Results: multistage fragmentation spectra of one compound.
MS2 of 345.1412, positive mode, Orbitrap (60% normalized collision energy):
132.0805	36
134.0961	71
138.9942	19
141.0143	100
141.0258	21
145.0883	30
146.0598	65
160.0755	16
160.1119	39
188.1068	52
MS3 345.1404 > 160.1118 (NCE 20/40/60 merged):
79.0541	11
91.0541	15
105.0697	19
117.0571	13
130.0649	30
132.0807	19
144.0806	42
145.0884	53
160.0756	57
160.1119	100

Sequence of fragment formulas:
C19H19F2N2O2+ -(C8H5F2NO2)-> C11H14N+
adduct	[M+H]+
formula	C19H18F2N2O2
smiles	Cc1ccc(N2CCC(NC(=O)c3cc(F)cc(F)c3)C2=O)cc1C
